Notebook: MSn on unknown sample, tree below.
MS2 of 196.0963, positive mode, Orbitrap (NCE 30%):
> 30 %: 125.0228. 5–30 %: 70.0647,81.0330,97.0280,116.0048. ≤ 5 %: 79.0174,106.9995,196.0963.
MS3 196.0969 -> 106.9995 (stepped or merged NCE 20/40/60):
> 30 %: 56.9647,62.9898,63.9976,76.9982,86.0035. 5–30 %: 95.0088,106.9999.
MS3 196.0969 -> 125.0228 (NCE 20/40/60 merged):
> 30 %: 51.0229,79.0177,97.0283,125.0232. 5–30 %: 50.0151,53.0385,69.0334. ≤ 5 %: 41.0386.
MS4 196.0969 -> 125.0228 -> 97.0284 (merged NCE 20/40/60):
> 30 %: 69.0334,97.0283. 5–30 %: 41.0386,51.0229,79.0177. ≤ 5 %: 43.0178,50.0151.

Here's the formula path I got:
C10H14NO3+ -(C4H9N)-> C6H5O3+ -(CO)-> C5H5O2+
Question: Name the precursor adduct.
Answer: [M+H]+
Question: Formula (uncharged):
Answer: C10H13NO3
Question: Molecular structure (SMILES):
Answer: O=C(O)c1ccc(CN2CCCC2)o1
